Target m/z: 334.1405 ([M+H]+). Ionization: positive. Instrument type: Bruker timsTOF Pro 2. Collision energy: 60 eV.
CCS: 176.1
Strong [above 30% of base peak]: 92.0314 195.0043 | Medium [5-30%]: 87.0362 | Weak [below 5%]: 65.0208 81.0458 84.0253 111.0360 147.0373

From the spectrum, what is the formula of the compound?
C14H21F2N3O2S
SMILES:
CC(C)(C)C1=CCN(S(=O)(=O)c2cnn(CC(F)F)c2)CC1
